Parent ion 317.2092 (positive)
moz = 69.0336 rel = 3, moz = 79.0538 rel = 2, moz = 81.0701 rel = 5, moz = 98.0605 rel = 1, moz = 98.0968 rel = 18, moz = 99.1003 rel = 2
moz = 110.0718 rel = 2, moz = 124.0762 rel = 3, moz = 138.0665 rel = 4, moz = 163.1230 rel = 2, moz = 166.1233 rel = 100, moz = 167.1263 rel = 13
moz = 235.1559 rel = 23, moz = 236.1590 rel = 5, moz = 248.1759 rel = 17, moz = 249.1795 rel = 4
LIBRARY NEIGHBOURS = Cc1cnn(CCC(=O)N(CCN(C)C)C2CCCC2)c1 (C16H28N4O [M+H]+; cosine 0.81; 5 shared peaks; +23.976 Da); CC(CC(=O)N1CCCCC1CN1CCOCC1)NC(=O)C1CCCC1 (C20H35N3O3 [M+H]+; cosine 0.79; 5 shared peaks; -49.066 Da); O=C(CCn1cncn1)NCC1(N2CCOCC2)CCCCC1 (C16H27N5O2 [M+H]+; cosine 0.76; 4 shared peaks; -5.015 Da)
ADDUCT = [M+H]+
CANDIDATE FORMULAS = C16H24N6O (+2.4 ppm), C15H29ClN4O (-3.4 ppm), C18H33ClS (+8.8 ppm); 17 CHNOPSFCl formulas within 10 ppm
FORMULA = C16H24N6O
FRAGMENTS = 248.1759 C14H22N3O+, 235.1559 C12H19N4O+, 166.1233 C10H16NO+, 98.0968 C6H12N+, 81.0701 C6H9+
RDBE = 8
SMILES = Cc1cnn(CC2CCCCN2C(=O)CCCn2cncn2)c1
NAME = 1-{2-[(4-methyl-1H-pyrazol-1-yl)methyl]piperidin-1-yl}-4-(1H-1,2,4-triazol-1-yl)butan-1-one
INSTRUMENT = Bruker timsTOF Pro 2
COLLISION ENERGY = 40 eV
CCS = 169.8
